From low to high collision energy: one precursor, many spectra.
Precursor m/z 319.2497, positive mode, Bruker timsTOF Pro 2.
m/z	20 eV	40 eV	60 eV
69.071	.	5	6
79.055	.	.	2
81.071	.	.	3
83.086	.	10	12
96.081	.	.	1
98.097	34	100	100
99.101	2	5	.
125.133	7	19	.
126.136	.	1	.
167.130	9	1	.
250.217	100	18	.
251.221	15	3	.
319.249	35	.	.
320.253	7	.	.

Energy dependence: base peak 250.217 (C16H28NO+) at low CE -> 98.097 (C6H12N+) at high CE.
Q: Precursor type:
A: [M+H]+
Q: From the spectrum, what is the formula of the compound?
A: C18H30N4O
Q: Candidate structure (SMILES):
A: CC1CC(C(=O)N2CCCC(n3ccnn3)CC2)CC(C)(C)C1
